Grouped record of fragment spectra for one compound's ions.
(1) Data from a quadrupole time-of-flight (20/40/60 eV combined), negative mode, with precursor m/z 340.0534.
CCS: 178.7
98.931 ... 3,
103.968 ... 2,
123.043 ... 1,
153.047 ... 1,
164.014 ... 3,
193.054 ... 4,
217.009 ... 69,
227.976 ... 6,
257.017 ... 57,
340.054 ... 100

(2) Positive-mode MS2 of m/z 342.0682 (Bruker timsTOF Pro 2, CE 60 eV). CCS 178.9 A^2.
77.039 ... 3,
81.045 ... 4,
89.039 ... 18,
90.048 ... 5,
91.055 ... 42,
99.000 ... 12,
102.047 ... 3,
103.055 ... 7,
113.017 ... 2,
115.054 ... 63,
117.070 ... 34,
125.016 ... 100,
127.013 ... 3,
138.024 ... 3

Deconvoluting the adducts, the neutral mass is 341.0607 from 340.0534 as [M-H]-, 341.0609 from 342.0682 as [M+H]+.
{"formula": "C14H16ClN3O3S", "fragments": "from the [M+H]+ precursor, 125.016 C7H6Cl+, 117.070 C9H9+, 115.054 C9H7+, 91.055 C7H7+, 89.039 C7H5+", "smiles": "CCCc1ccc(Cl)c(S(=O)(=O)Nc2nnc(C3CC3)o2)c1"}
